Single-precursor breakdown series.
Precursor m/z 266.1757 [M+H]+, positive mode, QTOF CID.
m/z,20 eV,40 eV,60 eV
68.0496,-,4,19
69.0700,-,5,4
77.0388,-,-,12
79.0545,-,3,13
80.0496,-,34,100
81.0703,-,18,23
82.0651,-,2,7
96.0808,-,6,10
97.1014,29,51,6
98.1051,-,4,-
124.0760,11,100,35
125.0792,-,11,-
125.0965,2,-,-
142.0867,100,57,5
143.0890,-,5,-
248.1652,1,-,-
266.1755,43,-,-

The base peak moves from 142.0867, C7H12NO2+, at the lowest energy to 80.0496, C5H6N+, at the highest.
fragments: 142.0867 C7H12NO2+, 124.0760 C7H10NO+, 97.1014 C7H13+, 96.0808 C6H10N+, 81.0703 C6H9+, 80.0496 C5H6N+, 79.0545 C6H7+, 77.0388 C6H5+
formula: C15H23NO3
smiles: C1CCCC(C(=O)N2C3CCC2C(C(=O)O)C3)CC1
